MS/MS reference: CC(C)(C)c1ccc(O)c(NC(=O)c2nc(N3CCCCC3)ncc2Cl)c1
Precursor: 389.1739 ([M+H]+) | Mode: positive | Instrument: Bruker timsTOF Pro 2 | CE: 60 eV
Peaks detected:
69.0701 0.26 C5H9+,
112.9908 0.23 C4H2ClN2+,
128.0018 0.35 C4H3ClN3+,
140.0018 0.95 C5H3ClN3+,
160.0881 0.15,
196.0641 1.00 C9H11ClN3+,
299.0696 0.26 C15H12ClN4O+,
300.0754 0.18,
315.1010 0.42 C16H16ClN4O+,
341.1159 0.19 C18H18ClN4O+,
355.1323 0.69 C19H20ClN4O+,
371.1601 0.16
CCS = 201.0
